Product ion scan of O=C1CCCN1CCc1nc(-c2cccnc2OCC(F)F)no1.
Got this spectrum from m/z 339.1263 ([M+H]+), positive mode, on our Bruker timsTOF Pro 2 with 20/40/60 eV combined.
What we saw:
[
m/z 86.0611 I 9;
m/z 98.0607 I 17;
m/z 135.0434 I 8;
m/z 140.0715 I 11;
m/z 200.0639 I 34;
m/z 254.0744 I 100;
m/z 258.1113 I 4;
m/z 339.1274 I 10
]
Collision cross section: 170.6
